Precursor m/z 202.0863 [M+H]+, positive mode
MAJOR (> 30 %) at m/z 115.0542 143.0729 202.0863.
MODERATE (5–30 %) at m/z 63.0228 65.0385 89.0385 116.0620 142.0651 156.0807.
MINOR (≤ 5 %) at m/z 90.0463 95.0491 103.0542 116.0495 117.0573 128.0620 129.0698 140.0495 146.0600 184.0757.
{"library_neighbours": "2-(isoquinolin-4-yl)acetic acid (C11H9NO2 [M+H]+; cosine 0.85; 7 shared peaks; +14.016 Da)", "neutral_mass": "201.0790", "candidate_formulas": "C12H11NO2 (+0.2 ppm), C4H13ClFN5O (-1.2 ppm), C5H11N7S (-3.2 ppm), C7H14F3NS (-4.4 ppm); 5 CHNOPSFCl formulas within 5 ppm", "formula": "C12H11NO2", "fragments": "156.0807 C11H10N+, 143.0729 C10H9N+, 142.0651 C10H8N+", "rdbe": "8", "groups": "carboxylic acid; benzene ring; pyridine", "smiles": "O=C(O)CCc1cncc2ccccc12", "instrument": "Orbitrap ID-X, MSn scans merged into one pseudo-MS2", "collision_energy": "NCE 20/40/45/60 merged"}
